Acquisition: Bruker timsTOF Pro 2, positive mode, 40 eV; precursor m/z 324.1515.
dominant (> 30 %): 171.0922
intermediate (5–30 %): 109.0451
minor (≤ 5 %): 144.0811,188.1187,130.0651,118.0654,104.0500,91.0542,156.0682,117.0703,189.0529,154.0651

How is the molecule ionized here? [M+H]+. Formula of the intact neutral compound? C19H18FN3O. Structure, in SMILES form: O=C(Cc1ccccc1F)NCCc1ccn(-c2ccccc2)n1.
